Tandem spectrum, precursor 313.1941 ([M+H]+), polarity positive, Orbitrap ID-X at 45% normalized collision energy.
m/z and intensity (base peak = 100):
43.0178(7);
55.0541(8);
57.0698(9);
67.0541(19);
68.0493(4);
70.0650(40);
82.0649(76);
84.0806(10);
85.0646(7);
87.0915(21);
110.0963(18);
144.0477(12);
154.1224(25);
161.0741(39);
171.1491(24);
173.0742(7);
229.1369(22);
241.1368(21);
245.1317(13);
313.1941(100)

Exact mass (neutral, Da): 312.1871. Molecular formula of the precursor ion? C16H29N2O2S+. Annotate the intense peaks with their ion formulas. 161.0741 C6H13N2OS+; 82.0649 C5H8N+; 70.0650 C4H8N+. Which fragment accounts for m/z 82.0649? C5H8N+. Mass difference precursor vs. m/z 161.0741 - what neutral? C10H16O. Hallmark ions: 70.0650 = pyrrolinium (proline/pyrrolidine immonium). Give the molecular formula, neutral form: C16H28N2O2S. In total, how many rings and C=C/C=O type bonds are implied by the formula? 4. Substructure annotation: amide; tertiary amine; thioether; pyrrolidine. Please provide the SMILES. O=C(CSC1CCCC1)NC1CCN(C2CCOCC2)C1.
